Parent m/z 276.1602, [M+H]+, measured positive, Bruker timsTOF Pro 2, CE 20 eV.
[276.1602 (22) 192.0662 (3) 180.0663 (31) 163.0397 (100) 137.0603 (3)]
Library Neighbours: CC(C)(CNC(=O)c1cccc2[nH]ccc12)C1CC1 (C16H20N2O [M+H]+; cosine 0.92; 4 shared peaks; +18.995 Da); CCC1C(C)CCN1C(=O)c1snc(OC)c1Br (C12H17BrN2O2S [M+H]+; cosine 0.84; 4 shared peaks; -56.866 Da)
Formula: C16H21NO3
Groups: amide; benzene ring
Smiles: CC(C)C1(CNC(=O)c2cccc3c2OCCO3)CC1
